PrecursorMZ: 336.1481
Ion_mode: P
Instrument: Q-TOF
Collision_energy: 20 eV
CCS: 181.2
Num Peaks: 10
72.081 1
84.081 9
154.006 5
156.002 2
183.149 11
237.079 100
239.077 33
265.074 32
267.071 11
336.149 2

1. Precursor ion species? [M+H]+
2. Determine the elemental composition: C17H22ClN3O2
3. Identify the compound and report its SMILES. O=C(Cc1ccc(Cl)cn1)NC1(C(=O)NCC2CC2)CCCC1
4. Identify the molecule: 1-[2-(5-chloropyridin-2-yl)acetamido]-N-(cyclopropylmethyl)cyclopentane-1-carboxamide
